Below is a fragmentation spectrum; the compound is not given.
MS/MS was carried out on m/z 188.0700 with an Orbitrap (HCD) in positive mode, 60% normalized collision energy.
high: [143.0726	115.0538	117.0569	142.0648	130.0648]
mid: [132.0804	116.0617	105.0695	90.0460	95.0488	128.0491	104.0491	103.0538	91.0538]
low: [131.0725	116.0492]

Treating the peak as [M+H-H2O]+ leaves a neutral of 188.0700 + 17.0033 = 205.0733 Da.
A 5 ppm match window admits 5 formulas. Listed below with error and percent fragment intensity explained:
C6H12ClN5O +1.2 ppm, 0%
C5H12N5O2P +2.1 ppm, 51%
C11H11NO3 -3.0 ppm, 100%
Fragment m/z 143.0726 (C10H9N+) is derivable from C11H11NO3 only; C5H12N5O2P lacks the atoms for it.
The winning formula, C11H11NO3, shows a -3.0 ppm deviation and RDBE 7.
Can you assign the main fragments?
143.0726 C10H9N+, loss of CHO2
142.0648 C10H8N+, loss of formic acid (or H2O + CO) (CH2O2)
132.0804 C9H10N+, loss of C2O2
131.0725 C9H9N+, loss of C2HO2
130.0648 C9H8N+, loss of C2H2O2; indolylmethyl (quinolinium)
128.0491 C9H6N+, loss of acetic acid (C2H4O2)
117.0569 C8H7N+, loss of C3H3O2
116.0492 C8H6N+, loss of C3H4O2
115.0538 C9H7+, loss of C2H3NO2
Substructures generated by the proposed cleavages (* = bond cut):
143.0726 *Cc1cn(C*)c2ccccc12
142.0648 *Cc1cn(C*)c2ccccc12
117.0569 *c1cn(*)c2ccccc12
116.0492 *c1cn(*)c2ccccc12
Our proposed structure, O=C(O)Cn1cc(CO)c2ccccc21, matches the formula C11H11NO3.
